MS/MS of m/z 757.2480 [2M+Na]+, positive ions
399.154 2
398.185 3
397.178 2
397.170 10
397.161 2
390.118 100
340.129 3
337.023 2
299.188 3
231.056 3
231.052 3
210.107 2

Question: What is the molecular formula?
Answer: C18H17N5O4
Question: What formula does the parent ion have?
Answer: C36H34N10NaO8+
Question: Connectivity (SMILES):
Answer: Cc1c(C(=O)N2CCOC(C(=O)O)C2)nnn1-c1cccc2cccnc12
Question: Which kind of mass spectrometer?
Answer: Bruker timsTOF Pro 2
Question: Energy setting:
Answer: 40 eV
Question: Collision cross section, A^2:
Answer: 262.5
